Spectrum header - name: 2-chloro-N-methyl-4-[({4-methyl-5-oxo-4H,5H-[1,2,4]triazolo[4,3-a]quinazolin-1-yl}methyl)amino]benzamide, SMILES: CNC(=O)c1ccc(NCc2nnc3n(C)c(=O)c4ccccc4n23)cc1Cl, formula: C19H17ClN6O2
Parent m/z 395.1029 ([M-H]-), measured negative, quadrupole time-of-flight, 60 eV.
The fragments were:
'117.0449','33' <C7H5N2->
'117.0485','15'
'129.0446','4' <C8H5N2->
'142.0410','100'
'145.0406','44' <C8H5N2O->
'156.0437','54'
'171.0642','3'
'172.0530','5'
'174.0661','3'
'184.0390','48'
'199.0612','46' <C10H7N4O->
CCS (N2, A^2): 195.9
